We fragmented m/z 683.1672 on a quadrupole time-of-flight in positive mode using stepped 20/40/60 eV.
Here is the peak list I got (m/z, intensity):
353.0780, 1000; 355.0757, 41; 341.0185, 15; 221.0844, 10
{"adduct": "[2M+Na]+", "formula": "C16H15ClN4O2", "smiles": "COc1c(C(=O)NCc2ccccc2Cl)cnc2c1cnn2C"}
